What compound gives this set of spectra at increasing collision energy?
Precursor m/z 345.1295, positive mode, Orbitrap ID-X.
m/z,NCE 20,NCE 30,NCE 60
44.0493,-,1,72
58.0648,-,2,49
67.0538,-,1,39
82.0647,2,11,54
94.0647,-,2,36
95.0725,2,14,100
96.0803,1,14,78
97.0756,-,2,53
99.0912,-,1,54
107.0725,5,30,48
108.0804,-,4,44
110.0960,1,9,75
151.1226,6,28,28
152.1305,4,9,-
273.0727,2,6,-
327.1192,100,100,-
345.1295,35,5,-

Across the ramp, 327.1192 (C15H23N2O2S2+) is the base peak at the low end and 95.0725 (C6H9N+) at the high end.
adduct	[M+H]+
fragments	327.1192 C15H23N2O2S2+, 151.1226 C9H15N2+, 110.0960 C7H12N+, 108.0804 C7H10N+, 107.0725 C7H9N+, 99.0912 C5H11N2+, 97.0756 C5H9N2+, 96.0803 C6H10N+
formula	C15H24N2O3S2
smiles	CCc1ccc(S(=O)(=O)N2CCN(CC(O)C3CC3)CC2)s1
